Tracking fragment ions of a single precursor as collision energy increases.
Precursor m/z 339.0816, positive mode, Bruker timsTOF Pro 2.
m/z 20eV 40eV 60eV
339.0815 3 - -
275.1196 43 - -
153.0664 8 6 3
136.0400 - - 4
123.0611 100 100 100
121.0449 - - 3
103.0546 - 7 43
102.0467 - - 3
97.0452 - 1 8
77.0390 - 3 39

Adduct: [M+H]+. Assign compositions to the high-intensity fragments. 123.0611 C8H8F+; 103.0546 C8H7+; 77.0390 C6H5+. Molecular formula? C15H15FN2O4S. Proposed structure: COC(=O)c1ccnc(NS(=O)(=O)Cc2ccc(C)c(F)c2)c1.
